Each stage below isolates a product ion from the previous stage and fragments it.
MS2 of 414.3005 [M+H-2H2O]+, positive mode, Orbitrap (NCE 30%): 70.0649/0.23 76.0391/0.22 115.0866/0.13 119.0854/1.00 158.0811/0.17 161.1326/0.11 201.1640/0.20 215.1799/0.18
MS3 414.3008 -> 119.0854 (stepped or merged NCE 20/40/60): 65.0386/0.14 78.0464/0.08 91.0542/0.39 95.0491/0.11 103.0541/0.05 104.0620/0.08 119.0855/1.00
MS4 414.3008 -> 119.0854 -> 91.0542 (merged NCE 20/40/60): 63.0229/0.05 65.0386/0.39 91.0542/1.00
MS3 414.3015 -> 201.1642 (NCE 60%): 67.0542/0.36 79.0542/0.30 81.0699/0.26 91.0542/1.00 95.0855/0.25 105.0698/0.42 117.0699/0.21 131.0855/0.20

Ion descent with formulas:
C26H40NO3+ -(C17H29NO3)-> C9H11+ -(C2H4)-> C7H7+
C26H40NO3+ -(C11H19NO3)-> C15H21+
Question: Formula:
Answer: C26H43NO5
Question: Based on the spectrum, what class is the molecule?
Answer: Steroids and steroid derivatives / Bile acids, alcohols and derivatives
Question: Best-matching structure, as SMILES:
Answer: CC(CCC(=O)NCC(=O)O)C1CCC2C3C(O)CC4CC(O)CCC4(C)C3CCC12C
